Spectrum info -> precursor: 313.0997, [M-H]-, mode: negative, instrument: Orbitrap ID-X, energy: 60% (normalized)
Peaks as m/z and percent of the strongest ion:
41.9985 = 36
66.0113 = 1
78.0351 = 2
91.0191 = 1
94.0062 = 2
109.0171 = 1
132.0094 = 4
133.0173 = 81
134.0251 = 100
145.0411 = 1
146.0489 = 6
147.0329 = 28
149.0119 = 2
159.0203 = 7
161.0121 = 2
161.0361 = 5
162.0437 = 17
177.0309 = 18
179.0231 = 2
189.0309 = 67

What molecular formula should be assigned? C17H15FN2O3. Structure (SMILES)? CC(CNC(=O)c1cccc2[nH]c(=O)oc12)c1cccc(F)c1.
